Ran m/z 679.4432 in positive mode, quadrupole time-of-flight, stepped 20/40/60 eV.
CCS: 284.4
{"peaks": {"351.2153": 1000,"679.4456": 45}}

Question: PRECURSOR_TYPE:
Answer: [2M+Na]+
Question: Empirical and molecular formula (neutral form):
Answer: C19H28N4O
Question: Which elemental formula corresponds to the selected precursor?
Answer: C38H56N8NaO2+
Question: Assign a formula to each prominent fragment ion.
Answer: 351.2153 C19H28N4NaO+
